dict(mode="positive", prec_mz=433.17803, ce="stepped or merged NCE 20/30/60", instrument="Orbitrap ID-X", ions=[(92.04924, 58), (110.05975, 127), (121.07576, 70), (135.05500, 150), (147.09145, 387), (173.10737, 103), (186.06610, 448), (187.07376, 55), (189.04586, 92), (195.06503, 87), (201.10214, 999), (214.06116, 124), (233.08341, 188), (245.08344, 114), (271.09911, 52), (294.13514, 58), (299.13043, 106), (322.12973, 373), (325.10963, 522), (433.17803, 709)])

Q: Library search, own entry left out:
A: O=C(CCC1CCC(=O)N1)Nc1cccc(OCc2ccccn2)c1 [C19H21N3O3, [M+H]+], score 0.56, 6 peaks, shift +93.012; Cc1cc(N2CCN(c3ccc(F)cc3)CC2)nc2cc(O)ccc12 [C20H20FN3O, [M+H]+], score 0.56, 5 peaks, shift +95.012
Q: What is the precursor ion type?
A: [M+H]+
Q: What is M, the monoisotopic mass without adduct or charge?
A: 432.1710
Q: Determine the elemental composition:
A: C23H21FN6O2
Q: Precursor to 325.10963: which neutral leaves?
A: C6H8N2
Q: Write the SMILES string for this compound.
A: Cc1cccc(NC(=O)C2CCCN(c3ncnc4onc(-c5ccc(F)cc5)c34)C2)n1
